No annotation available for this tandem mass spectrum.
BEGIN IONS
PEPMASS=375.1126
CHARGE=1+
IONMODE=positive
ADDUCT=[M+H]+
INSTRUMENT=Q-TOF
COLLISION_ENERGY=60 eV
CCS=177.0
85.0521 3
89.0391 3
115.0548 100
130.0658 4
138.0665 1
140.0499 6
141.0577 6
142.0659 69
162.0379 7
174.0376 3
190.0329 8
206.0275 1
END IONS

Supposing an [M+H]+ ion, M works out to 375.1126 - 1.0073 = 374.1053 Da.
Mass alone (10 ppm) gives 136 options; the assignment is C17H18N4O4S, error +1.2 ppm, RDBE 11.
Fragment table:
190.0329 C10H8NOS+, loss of C7H11N3O3
162.0379 C9H8NS+, loss of C8H11N3O4
142.0659 C10H8N+, loss of C7H11N3O4S
140.0499 C10H6N+, loss of C7H13N3O4S
130.0658 C9H8N+, loss of C8H11N3O4S
The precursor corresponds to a C17H18N4O4S species with structure Cc1nnc(C2CN(S(=O)(=O)c3cccc4cc(C)cnc34)CCO2)o1.
